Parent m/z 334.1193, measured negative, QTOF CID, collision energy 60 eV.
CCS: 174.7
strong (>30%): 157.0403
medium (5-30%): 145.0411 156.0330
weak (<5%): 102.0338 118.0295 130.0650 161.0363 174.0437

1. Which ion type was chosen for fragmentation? [M-H]-
2. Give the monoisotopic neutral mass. 335.1270
3. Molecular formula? C19H17N3O3
4. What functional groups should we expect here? amide, benzene ring, pyrimidine
5. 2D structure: O=C(Cn1c(=O)[nH]c2ccccc2c1=O)N1CCc2ccccc2C1
